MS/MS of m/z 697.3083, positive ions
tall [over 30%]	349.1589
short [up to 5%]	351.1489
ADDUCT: [2M+H]+
FORMULA: C18H24N2O3S
INSTRUMENT: Bruker timsTOF Pro 2
COLLISION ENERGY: 40 eV
CCS: 277.1
